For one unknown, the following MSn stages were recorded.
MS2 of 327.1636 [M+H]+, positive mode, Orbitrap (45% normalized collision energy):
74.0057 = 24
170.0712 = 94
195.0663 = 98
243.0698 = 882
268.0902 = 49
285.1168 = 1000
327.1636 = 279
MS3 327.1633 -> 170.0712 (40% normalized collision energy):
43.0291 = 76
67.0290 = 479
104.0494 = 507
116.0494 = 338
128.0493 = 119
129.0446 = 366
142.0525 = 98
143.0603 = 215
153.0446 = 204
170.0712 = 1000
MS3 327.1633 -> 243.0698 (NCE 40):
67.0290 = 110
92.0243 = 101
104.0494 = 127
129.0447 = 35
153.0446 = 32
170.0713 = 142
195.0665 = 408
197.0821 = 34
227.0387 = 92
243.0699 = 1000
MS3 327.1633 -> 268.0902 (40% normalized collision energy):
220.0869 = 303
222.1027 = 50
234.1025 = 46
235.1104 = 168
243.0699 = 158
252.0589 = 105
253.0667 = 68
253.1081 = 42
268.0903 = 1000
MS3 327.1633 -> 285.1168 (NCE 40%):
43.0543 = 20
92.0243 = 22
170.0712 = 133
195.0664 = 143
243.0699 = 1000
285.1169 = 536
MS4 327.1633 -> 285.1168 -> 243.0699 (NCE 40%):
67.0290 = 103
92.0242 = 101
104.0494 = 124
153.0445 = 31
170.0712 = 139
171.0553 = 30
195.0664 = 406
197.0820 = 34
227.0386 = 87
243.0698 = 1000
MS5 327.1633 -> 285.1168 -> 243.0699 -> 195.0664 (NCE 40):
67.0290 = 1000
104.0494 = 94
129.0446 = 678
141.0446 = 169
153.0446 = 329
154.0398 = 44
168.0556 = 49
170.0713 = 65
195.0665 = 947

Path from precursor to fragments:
C18H23N4S+ -(C6H12)-> C12H11N4S+
C18H23N4S+ -(C3H9N)-> C15H14N3S+
C18H23N4S+ -(C3H6)-> C15H17N4S+ -(C3H6)-> C12H11N4S+ -(CH4S)-> C11H7N4+
Assigned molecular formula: C18H22N4S
Proposed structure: CCCN(CCC)c1nc(SC)nc(-c2ccccc2)c1C#N
